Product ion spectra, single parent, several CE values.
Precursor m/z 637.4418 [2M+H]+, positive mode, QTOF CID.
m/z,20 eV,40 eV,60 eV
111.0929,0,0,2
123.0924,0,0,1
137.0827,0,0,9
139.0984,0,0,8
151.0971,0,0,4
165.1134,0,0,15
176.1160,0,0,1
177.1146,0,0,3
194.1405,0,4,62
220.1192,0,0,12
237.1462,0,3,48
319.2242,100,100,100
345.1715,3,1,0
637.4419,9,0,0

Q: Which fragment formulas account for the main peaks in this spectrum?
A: 319.2242 C16H27N6O+; 237.1462 C10H17N6O+; 220.1192 C10H14N5O+; 194.1405 C9H16N5+; 165.1134 C8H13N4+
Q: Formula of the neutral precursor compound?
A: C16H26N6O
Q: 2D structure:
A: Cc1nnc2n1CCN(C1CN(C(=O)NC3CCCCC3)C1)C2
